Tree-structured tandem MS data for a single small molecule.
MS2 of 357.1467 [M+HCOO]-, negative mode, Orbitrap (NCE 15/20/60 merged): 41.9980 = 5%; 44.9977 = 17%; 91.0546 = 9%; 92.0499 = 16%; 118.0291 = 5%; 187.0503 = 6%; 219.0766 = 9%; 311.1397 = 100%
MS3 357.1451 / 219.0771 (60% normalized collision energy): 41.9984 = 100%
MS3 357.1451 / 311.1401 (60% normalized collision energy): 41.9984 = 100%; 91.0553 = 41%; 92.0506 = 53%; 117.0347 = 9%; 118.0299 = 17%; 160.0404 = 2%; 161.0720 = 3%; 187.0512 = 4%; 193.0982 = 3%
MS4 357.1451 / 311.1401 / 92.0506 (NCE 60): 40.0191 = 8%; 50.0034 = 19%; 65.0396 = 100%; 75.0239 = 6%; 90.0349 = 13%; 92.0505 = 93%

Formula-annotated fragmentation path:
C19H21N2O5-, minus C8H10O2 gives C11H11N2O3-
C19H21N2O5-, minus CH2O2 gives C18H19N2O3-, minus C12H13NO3 gives C6H6N-
{"formula": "C18H20N2O3", "smiles": "c1ccc(CC(=O)Nc2cccc(C(=O)NCCOC)c2)cc1"}
